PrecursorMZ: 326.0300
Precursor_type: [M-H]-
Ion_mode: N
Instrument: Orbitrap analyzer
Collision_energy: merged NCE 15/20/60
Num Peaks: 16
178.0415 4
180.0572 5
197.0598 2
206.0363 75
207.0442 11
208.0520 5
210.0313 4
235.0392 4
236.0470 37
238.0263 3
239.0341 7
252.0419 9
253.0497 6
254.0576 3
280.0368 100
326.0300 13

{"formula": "C16H9NO7", "class": "Benzenoids > Phenanthrenes and derivatives", "smiles": "c1(C(=O)O)cc2c(c3c1c([N+](=O)[O-])cc1ccc(O)cc13)OCO2", "name": "Aristolochic acid C"}
